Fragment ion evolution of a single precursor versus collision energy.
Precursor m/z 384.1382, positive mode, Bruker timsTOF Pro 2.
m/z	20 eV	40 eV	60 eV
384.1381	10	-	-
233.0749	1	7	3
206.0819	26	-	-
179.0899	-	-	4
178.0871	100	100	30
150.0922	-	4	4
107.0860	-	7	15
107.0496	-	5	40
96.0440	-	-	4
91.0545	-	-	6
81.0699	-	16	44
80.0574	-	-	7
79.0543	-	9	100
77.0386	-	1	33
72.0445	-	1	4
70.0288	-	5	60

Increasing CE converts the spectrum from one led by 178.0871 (C10H12NO2+) to one led by 79.0543 (C6H7+).
1. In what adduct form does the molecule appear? [M+H]+
2. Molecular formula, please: C20H21N3O3S
3. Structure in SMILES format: C1CCCc2sc(NC(=O)C(C)N3C(=O)C4CC=CCC4C3=O)c(C#N)c21
